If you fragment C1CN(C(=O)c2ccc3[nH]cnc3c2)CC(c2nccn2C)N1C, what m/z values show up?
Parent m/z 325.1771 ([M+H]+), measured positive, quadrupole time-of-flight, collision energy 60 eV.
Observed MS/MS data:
DOMINANT at m/z 145.040; 117.045.
INTERMEDIATE at m/z 83.061; 90.034; 213.114.
